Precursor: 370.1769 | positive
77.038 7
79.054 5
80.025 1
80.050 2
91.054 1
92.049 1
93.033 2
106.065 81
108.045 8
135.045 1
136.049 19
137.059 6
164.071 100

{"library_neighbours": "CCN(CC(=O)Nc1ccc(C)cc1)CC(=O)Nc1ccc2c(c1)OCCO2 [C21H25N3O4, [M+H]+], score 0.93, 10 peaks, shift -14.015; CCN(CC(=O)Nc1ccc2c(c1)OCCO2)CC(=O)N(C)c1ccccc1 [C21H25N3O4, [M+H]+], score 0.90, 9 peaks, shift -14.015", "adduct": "[M+H]+", "neutral_mass": "369.1689", "formula": "C20H23N3O4", "diagnostic_ions": "77.038 = phenyl", "smiles": "CCN(CC(=O)Nc1ccccc1)CC(=O)Nc1ccc2c(c1)OCCO2", "instrument": "Bruker timsTOF Pro 2", "collision_energy": "60 eV", "ccs": "194.9"}
